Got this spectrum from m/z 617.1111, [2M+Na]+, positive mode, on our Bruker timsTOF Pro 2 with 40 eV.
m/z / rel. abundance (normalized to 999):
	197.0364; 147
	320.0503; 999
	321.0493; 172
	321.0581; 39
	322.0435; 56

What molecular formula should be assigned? C12H15N3O2S2
Best-matching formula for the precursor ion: C24H30N6NaO4S4+
Ring/double-bond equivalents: 7
